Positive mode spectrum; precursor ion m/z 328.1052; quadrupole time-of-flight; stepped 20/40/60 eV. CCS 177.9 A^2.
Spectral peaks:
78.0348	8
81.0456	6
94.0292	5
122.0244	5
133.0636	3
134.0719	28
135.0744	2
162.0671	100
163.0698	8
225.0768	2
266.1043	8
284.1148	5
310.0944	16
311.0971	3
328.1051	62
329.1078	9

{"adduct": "[M+H]+", "formula": "C15H13N5O4", "smiles": "O=C(O)c1cccc(C(=O)NCCc2nnc(-c3ccco3)[nH]2)n1"}
